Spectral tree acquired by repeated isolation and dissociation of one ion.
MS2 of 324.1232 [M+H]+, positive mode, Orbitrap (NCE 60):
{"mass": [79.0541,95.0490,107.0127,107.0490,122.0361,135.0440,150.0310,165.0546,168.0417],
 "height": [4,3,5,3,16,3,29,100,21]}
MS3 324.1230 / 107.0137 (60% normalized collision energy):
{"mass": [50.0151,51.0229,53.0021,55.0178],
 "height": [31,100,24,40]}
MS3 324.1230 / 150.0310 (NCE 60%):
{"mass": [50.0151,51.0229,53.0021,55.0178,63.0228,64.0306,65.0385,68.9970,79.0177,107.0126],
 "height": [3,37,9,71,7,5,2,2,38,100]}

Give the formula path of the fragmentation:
C19H18NO4+, minus C11H12NO gives C8H6O3+
- Formula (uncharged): C19H17NO4
- Report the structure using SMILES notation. c1cc2cccc(OC(=O)c3c(OC)cccc3OC)c2nc1C
- What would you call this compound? GNF-Pf-1456
